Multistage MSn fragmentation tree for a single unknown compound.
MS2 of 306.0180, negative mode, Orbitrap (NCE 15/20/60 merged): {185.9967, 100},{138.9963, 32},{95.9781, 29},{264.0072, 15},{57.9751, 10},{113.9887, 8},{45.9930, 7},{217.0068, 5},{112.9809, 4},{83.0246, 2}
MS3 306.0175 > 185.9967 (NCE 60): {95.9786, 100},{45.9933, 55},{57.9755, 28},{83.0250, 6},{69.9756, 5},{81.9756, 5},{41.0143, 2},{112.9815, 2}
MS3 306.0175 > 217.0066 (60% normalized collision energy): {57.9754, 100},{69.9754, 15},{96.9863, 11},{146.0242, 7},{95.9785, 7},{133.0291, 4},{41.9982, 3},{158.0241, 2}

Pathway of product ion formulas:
C12H8N3O5S- -(C2H3NO3)-> C10H5N2O2S-
Which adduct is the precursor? [M-H]-
Provide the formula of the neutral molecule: C12H9N3O5S
Compound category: Benzoic acids and derivatives
SMILES: CC(=O)Oc1ccccc1C(=O)Nc1ncc([N+](=O)[O-])s1
Identify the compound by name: Nitazoxanide
